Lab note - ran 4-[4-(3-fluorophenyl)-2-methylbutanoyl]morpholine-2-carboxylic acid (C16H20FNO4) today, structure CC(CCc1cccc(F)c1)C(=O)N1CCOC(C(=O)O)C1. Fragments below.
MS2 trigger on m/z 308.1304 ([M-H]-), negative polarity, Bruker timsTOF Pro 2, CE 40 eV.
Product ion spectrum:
Big peaks [>30%]: 130.051
Mid-size peaks [5-30%]: 109.044 114.056 116.072 195.084
Small peaks [<5%]: 308.134
